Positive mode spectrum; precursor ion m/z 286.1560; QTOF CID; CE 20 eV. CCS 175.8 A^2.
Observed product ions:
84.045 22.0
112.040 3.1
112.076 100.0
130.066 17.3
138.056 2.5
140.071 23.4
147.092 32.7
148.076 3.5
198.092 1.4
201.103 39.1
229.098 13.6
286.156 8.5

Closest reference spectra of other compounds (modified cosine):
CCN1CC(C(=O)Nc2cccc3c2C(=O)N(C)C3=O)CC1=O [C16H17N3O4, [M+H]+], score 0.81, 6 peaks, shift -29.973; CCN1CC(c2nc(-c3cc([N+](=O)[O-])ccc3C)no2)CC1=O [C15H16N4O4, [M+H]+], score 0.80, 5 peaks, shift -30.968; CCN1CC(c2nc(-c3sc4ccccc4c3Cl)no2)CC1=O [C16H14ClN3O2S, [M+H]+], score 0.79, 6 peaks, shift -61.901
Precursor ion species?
[M+H]+
Formulas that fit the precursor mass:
C10H25Cl2N5 (+0.1 ppm), C13H20FN3O3 (-0.5 ppm), C16H19N3O2 (+3.5 ppm), C9H16FN9O (+8.9 ppm); 20 CHNOPSFCl formulas within 10 ppm
What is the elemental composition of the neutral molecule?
C16H19N3O2
Interpreted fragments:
229.098 C13H13N2O2+; 201.103 C12H13N2O+; 147.092 C9H11N2+; 112.076 C6H10NO+; 84.045 C4H6NO+
Anyone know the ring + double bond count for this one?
9
Name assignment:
1-ethyl-4-[3-(2-ethylphenyl)-1,2,4-oxadiazol-5-yl]pyrrolidin-2-one
Proposed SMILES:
CCc1ccccc1-c1noc(C2CC(=O)N(CC)C2)n1
